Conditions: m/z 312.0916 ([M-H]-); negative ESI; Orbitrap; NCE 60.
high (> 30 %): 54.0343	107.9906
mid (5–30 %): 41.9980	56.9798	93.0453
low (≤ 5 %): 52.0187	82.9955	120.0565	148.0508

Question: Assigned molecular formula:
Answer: C15H15N5OS
Question: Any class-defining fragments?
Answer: 41.9980 = cyanate
Question: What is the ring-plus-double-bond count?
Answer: 11
Question: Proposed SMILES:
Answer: Cc1cc(CNC(=O)c2cc(-c3cccs3)nn2C)ncn1
